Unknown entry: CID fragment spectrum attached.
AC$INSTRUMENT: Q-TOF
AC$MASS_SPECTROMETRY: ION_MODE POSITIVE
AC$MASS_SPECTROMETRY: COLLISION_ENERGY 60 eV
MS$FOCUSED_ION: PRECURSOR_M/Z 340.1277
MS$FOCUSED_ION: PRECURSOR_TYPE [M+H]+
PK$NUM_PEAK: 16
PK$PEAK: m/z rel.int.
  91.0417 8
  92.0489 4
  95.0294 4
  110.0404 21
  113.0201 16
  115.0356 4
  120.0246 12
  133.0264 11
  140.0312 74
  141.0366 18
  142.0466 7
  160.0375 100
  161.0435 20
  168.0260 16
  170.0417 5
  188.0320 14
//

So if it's [M+H]+, the molecule itself is 340.1277 - 1.0073 = 339.1204 Da.
Accurate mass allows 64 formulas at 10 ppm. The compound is C16H16F3N3O2 (+2.8 ppm, 9 rings plus double bonds).
Consistent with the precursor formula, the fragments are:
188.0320 C8H5F3NO+, loss of C8H12N2O
170.0417 C8H6F2NO+, loss of C8H11FN2O
168.0260 C8H4F2NO+, loss of C8H13FN2O
160.0375 C7H5F3N+, loss of C9H12N2O2
142.0466 C7H6F2N+, loss of C9H11FN2O2
120.0246 C7H3FN+, loss of C9H14F2N2O2
91.0417 C6H5N+, loss of C10H12F3N2O2
Here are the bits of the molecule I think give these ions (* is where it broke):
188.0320 *C(=O)c1ccc(C(F)(F)F)nc1C
160.0375 *c1ccc(C(F)(F)F)nc1C
91.0417 *c1ccc(*)c(C)n1
Pretty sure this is 2-methyl-3-[2-(3-methyl-1,2-oxazol-5-yl)pyrrolidine-1-carbonyl]-6-(trifluoromethyl)pyridine, C16H16F3N3O2, SMILES o1nc(C)cc1C1CCCN1C(=O)c1ccc(C(F)(F)F)nc1C.
